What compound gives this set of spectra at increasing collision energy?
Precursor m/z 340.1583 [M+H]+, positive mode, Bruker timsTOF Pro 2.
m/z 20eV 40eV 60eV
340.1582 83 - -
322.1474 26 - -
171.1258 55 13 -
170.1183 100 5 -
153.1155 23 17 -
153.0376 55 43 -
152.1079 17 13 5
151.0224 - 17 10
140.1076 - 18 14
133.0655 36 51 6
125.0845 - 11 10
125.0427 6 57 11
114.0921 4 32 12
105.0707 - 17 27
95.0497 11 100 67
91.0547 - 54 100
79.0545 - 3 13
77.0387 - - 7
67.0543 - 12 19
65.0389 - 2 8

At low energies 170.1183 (C9H16NO2+) dominates the spectrum; 91.0547 (C7H7+) does so at high energies.
Which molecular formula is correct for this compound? C17H25NO4S. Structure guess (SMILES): C(=O)(NC(C)CO)C1(S(=O)(=O)c2cc(C)ccc2C)CCCC1. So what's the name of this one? 1-(2,5-dimethylbenzenesulfonyl)-N-(1-hydroxypropan-2-yl)cyclopentane-1-carboxamide.
